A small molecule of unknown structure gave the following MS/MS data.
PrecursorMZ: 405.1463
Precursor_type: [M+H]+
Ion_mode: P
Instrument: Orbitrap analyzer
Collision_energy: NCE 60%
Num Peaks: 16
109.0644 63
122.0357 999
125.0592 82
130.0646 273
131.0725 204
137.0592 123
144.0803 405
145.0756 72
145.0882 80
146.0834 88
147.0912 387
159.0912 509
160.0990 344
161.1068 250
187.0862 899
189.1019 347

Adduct [M+H]+ -> M = 405.1463 - 1.0073 = 404.1390 Da
Taking C20H24N2O5S from the 82 candidates at 5 ppm (-3.9 ppm error, RDBE 10).
Working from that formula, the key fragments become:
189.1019 C11H13N2O+, loss of C9H12O4S
187.0862 C11H11N2O+, loss of C9H14O4S
160.0990 C10H12N2+, loss of C10H13O5S
159.0912 C10H11N2+, loss of C10H14O5S
147.0912 C9H11N2+, loss of C11H14O5S
144.0803 C10H10N+, loss of C10H15NO5S
122.0357 C7H6O2+, loss of C13H19N2O3S
The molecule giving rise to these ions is CCS(=O)(=O)N1CCCc2cc(NC(=O)COc3ccccc3OC)ccc21 (C20H24N2O5S).
